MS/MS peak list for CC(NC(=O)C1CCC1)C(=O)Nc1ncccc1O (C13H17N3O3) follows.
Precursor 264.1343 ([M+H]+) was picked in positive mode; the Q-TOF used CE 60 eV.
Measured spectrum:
M/Z	RelativeIntensity	Annotation
66.035	5.5	C4H4N+
67.018	2.2	C4H3O+
84.044	4.1	C4H6NO+
93.045	37.2	C5H5N2+
94.028	42.2	C5H4NO+
95.027	2.3
111.056	100.0	C5H7N2O+
137.072	4.6	C7H9N2O+
Ion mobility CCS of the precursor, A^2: 160.8
